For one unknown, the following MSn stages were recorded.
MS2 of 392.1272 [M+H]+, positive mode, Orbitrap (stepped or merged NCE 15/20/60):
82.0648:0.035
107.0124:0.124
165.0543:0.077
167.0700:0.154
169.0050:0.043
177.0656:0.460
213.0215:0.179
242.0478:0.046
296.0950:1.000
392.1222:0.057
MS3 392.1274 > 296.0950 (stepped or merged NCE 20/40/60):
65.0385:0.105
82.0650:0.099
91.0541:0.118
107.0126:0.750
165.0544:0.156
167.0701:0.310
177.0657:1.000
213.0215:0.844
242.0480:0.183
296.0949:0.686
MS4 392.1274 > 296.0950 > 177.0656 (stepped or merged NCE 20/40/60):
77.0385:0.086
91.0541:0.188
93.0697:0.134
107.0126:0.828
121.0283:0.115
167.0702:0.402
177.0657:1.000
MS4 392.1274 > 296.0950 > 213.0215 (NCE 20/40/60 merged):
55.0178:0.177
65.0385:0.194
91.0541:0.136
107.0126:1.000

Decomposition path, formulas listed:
C18H22N3O5S+ -(C4H4N2O)-> C14H18NO4S+ -(C5H9N)-> C9H9O4S+
formula	C18H21N3O5S
smiles	O=S(=O)(c1ccc2c(c1)OCCCO2)N1CCCC(Oc2cnccn2)C1
